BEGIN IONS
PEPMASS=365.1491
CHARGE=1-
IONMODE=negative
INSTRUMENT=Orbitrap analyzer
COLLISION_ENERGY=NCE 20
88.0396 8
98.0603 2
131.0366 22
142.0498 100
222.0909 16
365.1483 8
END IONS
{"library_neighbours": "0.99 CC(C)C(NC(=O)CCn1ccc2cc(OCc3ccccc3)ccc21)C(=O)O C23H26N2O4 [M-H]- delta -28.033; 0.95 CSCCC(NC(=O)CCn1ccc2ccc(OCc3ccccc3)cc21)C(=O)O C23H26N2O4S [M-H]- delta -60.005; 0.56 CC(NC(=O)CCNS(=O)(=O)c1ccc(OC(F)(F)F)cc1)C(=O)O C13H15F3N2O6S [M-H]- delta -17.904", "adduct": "[M-H]-", "formula": "C21H22N2O4", "groups": "carboxylic acid, amide, benzene ring, indole", "smiles": "c1cccc(COc2ccc3ccn(CCC(=O)NC(C)C(=O)O)c3c2)c1"}
